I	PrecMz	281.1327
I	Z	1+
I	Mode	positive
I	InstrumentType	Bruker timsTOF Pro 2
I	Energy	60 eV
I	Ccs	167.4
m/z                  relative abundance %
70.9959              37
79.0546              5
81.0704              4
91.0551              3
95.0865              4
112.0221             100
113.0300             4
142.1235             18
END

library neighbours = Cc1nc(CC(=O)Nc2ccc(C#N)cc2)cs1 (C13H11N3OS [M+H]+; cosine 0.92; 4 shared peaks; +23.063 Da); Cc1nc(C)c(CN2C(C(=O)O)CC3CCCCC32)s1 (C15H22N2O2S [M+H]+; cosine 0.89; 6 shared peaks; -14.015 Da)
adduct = [M+H]+
formula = C14H20N2O2S
smiles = Cc1nc(CC(=O)N2CCC3(CCOCC3)C2)cs1
name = 2-(2-methyl-1,3-thiazol-4-yl)-1-{8-oxa-2-azaspiro[4.5]decan-2-yl}ethan-1-one
